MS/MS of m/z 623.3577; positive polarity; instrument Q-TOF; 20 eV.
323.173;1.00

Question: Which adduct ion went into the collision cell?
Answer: [2M+Na]+
Question: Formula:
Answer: C18H24N2O2
Question: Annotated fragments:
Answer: 323.173 C18H24N2NaO2+
